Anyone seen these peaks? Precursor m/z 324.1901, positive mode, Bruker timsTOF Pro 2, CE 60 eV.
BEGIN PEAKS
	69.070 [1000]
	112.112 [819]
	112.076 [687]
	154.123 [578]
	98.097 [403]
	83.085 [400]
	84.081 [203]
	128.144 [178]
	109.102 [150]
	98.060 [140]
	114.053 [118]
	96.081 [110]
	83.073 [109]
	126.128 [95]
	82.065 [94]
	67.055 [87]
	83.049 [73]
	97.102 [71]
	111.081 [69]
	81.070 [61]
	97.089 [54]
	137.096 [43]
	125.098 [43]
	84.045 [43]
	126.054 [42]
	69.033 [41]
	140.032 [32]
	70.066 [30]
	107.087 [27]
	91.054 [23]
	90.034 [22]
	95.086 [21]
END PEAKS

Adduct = [M+H]+
Neutral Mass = 323.1821
Formula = C14H24F3N3O2
Precursor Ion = C14H25F3N3O2+
Smiles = CC(C)C1CCN(C(=O)NCC(=O)N(C)CC(F)(F)F)CC1
Name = N-methyl-2-{[4-(propan-2-yl)piperidine-1-carbonyl]amino}-N-(2,2,2-trifluoroethyl)acetamide
